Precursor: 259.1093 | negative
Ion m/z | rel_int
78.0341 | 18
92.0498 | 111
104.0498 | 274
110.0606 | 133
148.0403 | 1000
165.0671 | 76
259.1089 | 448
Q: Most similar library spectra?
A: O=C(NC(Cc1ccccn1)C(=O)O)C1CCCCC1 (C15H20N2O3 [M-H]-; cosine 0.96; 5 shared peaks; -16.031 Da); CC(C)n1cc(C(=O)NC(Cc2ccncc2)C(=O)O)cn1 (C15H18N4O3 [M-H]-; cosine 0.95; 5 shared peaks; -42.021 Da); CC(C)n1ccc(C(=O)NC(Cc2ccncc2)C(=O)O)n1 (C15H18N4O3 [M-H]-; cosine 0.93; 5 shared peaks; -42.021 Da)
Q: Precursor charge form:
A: [M-H]-
Q: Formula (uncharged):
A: C14H16N2O3
Q: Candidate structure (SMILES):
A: O=C(NC(Cc1ccncc1)C(=O)O)C1CC=CC1
Q: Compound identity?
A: 2-[(cyclopent-3-en-1-yl)formamido]-3-(pyridin-4-yl)propanoic acid
Q: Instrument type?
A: Bruker timsTOF Pro 2
Q: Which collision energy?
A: 20 eV
Q: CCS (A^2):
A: 161.7
